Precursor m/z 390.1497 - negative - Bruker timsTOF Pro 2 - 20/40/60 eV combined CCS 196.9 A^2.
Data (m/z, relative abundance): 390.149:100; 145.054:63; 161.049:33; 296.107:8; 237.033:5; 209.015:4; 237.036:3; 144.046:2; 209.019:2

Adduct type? [M-H]-
Monoisotopic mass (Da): 391.1566
Assigned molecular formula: C19H25N3O4S
Sum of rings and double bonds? 9
Structure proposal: Cc1ccc(CN(CCN(C)C)S(=O)(=O)c2ccc3c(c2)CCC(=O)N3)o1
Proposed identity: N-[2-(dimethylamino)ethyl]-N-[(5-methylfuran-2-yl)methyl]-2-oxo-1,2,3,4-tetrahydroquinoline-6-sulfonamide
